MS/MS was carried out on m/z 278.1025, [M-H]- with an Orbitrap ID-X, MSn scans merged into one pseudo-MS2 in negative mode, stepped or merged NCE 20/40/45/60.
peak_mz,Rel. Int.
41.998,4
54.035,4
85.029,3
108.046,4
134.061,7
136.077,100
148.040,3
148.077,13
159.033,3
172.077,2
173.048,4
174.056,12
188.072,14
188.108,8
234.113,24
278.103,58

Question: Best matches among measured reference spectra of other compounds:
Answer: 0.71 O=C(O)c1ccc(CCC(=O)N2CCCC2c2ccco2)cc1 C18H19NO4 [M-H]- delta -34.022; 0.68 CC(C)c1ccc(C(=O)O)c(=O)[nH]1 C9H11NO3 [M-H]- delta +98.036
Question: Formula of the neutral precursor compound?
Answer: C14H17NO5
Question: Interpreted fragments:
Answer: 234.113 C13H16NO3-; 188.072 C11H10NO2-; 174.056 C10H8NO2-; 148.077 C9H10NO-; 136.077 C8H10NO-
Question: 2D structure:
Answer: Cc1ccc(NC(=O)C2CCC(C(=O)O)O2)c(C)c1O
Question: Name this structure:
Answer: rac-(2R,5S)-5-[(3-hydroxy-2,4-dimethylphenyl)carbamoyl]oxolane-2-carboxylic acid
